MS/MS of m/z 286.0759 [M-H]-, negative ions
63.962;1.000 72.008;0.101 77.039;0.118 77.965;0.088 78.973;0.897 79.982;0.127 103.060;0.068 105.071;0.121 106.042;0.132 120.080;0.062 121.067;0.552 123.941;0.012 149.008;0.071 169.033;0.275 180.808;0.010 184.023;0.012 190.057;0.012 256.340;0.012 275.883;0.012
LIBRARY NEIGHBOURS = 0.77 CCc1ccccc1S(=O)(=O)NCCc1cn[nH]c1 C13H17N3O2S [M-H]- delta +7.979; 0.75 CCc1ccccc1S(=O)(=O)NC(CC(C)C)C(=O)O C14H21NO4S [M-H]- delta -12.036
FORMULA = C12H17NO5S
FRAGMENTS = 79.982 H2NO2S-, 78.973 HNO2S-, 63.962 O2S-
SMILES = CCc1ccccc1S(=O)(=O)NC(C(=O)O)C(C)O
INSTRUMENT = Bruker timsTOF Pro 2
COLLISION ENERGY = 60 eV
CCS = 160.4
